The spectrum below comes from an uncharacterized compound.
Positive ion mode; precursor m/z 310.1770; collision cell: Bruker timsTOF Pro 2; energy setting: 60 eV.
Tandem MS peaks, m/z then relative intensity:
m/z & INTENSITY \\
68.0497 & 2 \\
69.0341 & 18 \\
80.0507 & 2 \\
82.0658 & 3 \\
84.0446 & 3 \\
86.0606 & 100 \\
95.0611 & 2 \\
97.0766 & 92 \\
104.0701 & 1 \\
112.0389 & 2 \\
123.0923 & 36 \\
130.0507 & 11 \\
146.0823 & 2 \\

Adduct [M+H]+ -> M = 310.1770 - 1.0073 = 309.1697 Da
Mass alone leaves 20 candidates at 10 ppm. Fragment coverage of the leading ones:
C15H23N3O4 +2.8 ppm, 100%
C13H20FN7O -5.2 ppm, 100%
C9H24N7O3P +6.1 ppm, 100%
C15H24ClN5 -7.4 ppm, 100%
C10H21F2N7O2 -8.9 ppm, 100%
Tied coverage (C15H23N3O4 / C15H24ClN5). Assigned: C15H23N3O4 | +2.8 ppm | RDBE 6
The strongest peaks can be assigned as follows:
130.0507 C5H8NO3+, loss of C10H16N2O
123.0923 C7H11N2+, loss of C8H13NO4
97.0766 C5H9N2+, loss of C10H15NO4
86.0606 C4H8NO+, loss of C11H16N2O3
69.0341 C4H5O+, loss of C11H19N3O3
Here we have 2-{4-[3-(3,5-dimethyl-1H-pyrazol-1-yl)butanoyl]morpholin-3-yl}acetic acid, C15H23N3O4, whose SMILES is Cc1cc(C)n(C(C)CC(=O)N2CCOCC2CC(=O)O)n1.
